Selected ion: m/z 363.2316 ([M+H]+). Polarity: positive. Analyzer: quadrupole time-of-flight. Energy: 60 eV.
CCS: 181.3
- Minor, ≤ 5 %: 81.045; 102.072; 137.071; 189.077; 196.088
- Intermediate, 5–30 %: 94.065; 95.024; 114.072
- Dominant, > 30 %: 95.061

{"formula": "C18H27FN6O", "fragments": "95.061 C5H7N2+, 95.024 C4H3N2O+, 94.065 C6H8N+", "smiles": "CC(C)n1nccc1C(=O)N(C)CC1CC(F)CN1Cc1nccn1C"}
